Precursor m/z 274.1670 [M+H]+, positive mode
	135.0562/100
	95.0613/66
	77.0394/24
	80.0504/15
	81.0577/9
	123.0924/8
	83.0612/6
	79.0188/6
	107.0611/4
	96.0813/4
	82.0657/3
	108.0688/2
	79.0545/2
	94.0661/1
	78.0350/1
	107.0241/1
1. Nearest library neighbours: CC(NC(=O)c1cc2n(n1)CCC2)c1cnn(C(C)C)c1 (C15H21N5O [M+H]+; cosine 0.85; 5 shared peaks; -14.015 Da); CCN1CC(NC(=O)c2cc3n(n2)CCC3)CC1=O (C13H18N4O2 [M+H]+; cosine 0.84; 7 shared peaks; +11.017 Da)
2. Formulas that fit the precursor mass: C14H19N5O (+2.8 ppm), C9H19F4N5 (+7.6 ppm), C13H23NO5 (+7.7 ppm), C11H23N5OS (-9.5 ppm); 10 CHNOPSFCl formulas within 10 ppm
3. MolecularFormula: C14H19N5O
4. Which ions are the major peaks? 135.0562 C7H7N2O+, 123.0924 C7H11N2+, 107.0611 C6H7N2+, 95.0613 C5H7N2+, 83.0612 C4H7N2+, 80.0504 C5H6N+
5. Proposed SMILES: CC(Cc1cnn(C)c1)NC(=O)c1cc2n(n1)CCC2
6. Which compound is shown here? N-[1-(1-methyl-1H-pyrazol-4-yl)propan-2-yl]-4H,5H,6H-pyrrolo[1,2-b]pyrazole-2-carboxamide
7. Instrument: Bruker timsTOF Pro 2
8. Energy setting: 60 eV
9. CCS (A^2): 168.1
